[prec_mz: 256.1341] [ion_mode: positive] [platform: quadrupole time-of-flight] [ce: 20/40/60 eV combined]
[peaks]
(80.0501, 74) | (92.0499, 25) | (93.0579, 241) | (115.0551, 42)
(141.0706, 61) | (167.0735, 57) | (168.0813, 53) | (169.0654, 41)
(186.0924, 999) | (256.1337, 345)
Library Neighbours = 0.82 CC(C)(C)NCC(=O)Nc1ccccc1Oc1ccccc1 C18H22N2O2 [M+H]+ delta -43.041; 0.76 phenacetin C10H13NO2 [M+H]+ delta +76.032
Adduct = [M+H]+
Candidate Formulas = C8H19ClFN5O (+2.4 ppm), C16H17NO2 (+3.5 ppm), C6H18FN7OS (-3.7 ppm), C6H15F2N7O2 (+5.1 ppm), C11H18ClN5 (+6.9 ppm); 16 CHNOPSFCl formulas within 10 ppm
Formula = C16H17NO2
Smiles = CCCC(=O)Nc1cccc(Oc2ccccc2)c1
Name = N-(3-phenoxyphenyl)butanamide
